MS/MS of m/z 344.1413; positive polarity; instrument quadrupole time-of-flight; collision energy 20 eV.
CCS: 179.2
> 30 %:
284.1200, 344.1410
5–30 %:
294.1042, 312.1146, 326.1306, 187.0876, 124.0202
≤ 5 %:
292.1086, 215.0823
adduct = [M+H]+
neutral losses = H2O (water) to 326.1306; CH4O (methanol) to 312.1146
formula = C18H18FN3O3
smiles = COCC(=O)N1CCCc2ccc(NC(=O)c3ncccc3F)cc21
name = 3-fluoro-N-[1-(2-methoxyacetyl)-1,2,3,4-tetrahydroquinolin-7-yl]pyridine-2-carboxamide
